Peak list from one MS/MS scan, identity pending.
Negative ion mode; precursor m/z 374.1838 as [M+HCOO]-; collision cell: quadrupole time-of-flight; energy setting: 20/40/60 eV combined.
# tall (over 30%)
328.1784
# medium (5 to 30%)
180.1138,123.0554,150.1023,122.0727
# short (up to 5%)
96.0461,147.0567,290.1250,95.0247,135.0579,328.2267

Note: [M+HCOO]- assumed; M = 374.1838 - 44.9982 = 329.1856 Da.
For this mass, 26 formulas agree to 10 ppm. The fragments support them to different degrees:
C17H23N5O2 +1.3 ppm, 99%
C12H24ClN9 +3.9 ppm, 99%
C15H22F3N5 +8.7 ppm, 99%
Fragment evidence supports C17H23N5O2 and C12H24ClN9 equally; accepted formula C17H23N5O2 at +1.3 ppm with RDBE 9.
Main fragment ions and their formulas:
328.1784 C17H22N5O2-, loss of formic acid from the adduct (CH2O2)
180.1138 C9H14N3O-, loss of C9H10N2O3
150.1023 C8H12N3-, loss of C10H12N2O4
147.0567 C8H7N2O-, loss of C10H17N3O3
123.0554 C6H7N2O-, loss of C12H17N3O3
122.0727 C6H8N3-, loss of C12H16N2O4
96.0461 C5H6NO-, loss of C13H18N4O3
Fragments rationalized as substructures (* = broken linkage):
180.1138 *N1CCOC(c2cnn(CC)c2)C1
147.0567 *C(=O)NCc1cncc(C)c1
123.0554 *OC(*)c1cnn(CC)c1
Conclusion: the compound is c1(C2CN(C(=O)NCc3cncc(C)c3)CCO2)cnn(CC)c1, formula C17H23N5O2.
